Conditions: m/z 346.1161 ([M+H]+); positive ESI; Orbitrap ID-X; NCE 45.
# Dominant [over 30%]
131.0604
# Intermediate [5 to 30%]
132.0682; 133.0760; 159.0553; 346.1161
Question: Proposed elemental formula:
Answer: C18H14F3N3O
Question: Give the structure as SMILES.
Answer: O=C(Cc1c[nH]c2ncccc12)N1CCc2c1cccc2C(F)(F)F
